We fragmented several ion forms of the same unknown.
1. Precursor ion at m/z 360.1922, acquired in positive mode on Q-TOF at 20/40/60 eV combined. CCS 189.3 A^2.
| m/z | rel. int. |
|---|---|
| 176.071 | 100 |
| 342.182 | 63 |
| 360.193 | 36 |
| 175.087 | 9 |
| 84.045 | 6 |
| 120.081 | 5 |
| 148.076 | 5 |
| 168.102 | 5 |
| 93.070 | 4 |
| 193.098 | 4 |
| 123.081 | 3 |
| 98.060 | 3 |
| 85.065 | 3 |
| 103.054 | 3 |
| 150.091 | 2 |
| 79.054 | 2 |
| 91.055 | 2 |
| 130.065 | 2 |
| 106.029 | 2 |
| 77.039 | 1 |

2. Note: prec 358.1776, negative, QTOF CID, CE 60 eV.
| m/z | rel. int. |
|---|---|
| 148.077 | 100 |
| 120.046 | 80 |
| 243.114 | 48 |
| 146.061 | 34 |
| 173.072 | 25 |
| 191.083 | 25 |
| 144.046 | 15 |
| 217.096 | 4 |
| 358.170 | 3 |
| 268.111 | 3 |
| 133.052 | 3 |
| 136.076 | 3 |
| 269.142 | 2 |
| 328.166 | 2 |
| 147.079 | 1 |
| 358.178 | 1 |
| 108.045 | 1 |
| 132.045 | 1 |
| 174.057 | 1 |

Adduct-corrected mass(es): 359.1849 from 360.1922 as [M+H]+; 359.1849 from 358.1776 as [M-H]-.
{"formula": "C19H25N3O4", "fragments": "from the [M-H]- precursor, 243.114 C14H15N2O2-; 173.072 C10H9N2O-; 148.077 C9H10NO-; 146.061 C9H8NO-; 120.046 C7H6NO-", "smiles": "O=C1CCC(NC(=O)c2cc3c([nH]c2=O)CCCC3)C(C2CCCO2)N1"}
